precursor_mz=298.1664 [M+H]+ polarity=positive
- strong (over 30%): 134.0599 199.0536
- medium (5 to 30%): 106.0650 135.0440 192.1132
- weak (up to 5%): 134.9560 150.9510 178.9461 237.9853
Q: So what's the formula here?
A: C16H19N5O
Q: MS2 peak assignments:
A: 192.1132 C10H14N3O+; 134.0599 C8H8NO+; 106.0650 C7H8N+
Q: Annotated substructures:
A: amide, aniline nitrogen, benzene ring, piperazine
Q: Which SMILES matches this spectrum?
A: CNc1ccccc1C(=O)N1CCN(c2cnccn2)CC1
Q: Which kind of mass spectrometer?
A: Orbitrap ID-X
Q: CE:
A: NCE 30%
